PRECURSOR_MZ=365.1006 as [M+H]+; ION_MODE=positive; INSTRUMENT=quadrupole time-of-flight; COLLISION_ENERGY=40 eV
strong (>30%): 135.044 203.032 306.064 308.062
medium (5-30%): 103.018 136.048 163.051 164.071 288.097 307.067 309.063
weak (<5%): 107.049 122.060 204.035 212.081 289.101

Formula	C16H17ClN4O4
Smiles	N(C)C(=O)CN(C)c1cnn(-c2ccc(C(=O)OC)cc2)c(=O)c1Cl
